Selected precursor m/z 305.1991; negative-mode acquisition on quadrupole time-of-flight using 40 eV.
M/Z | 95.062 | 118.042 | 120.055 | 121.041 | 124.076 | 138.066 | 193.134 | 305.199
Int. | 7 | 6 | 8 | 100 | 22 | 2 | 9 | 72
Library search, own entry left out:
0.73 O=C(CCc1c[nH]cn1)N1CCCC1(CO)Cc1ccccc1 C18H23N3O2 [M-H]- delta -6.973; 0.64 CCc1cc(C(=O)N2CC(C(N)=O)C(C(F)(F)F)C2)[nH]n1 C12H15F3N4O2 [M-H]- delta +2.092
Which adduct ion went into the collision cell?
[M-H]-
Possible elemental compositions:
C16H26N4O2 (+2.6 ppm), C14H31N2O3P (-2.8 ppm), C15H31ClN2O2 (-3.4 ppm), C9H23FN10O (+7.7 ppm); 11 CHNOPSFCl formulas within 10 ppm
Give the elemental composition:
C16H26N4O2
Main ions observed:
193.134 C11H17N2O-, 124.076 C7H10NO-, 121.041 C6H5N2O-, 120.055 C6H6N3-, 118.042 C6H4N3-, 95.062 C5H7N2-
Output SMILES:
COC1CCN(C2CCCC2NC(=O)CCc2c[nH]cn2)C1
